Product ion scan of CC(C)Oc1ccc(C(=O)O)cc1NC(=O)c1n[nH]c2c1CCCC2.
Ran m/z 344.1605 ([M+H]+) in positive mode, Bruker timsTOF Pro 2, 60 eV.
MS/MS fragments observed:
149.072 100 C8H9N2O+
136.040 4 C7H6NO2+
121.040 6 C6H5N2O+
108.045 6 C6H6NO+
94.066 5 C6H8N+
91.055 2
80.051 6
77.040 6 C6H5+
